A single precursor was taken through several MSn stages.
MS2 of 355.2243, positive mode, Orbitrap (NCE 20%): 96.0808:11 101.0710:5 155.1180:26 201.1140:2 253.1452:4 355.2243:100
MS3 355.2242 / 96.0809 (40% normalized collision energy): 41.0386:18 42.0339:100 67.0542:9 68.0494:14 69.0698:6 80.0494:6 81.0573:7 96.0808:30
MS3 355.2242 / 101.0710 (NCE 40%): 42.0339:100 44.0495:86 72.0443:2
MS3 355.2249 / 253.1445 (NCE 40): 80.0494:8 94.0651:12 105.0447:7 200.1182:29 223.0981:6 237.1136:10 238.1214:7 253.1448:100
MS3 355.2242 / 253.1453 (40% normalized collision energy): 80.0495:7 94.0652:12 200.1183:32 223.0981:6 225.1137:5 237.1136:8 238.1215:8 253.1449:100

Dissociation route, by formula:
C19H27N6O+, minus C13H17N5O gives C6H10N+
C19H27N6O+, minus C15H18N4 gives C4H9N2O+
C19H27N6O+, minus C4H10N2O gives C15H17N4+
C19H27N6O+, minus C4H10N2O gives C15H17N4+
adduct	[M+H]+
formula	C19H26N6O
smiles	CCc1cc(NC2CCN(CC(=O)NC)CC2)nc(-c2ccncc2)n1
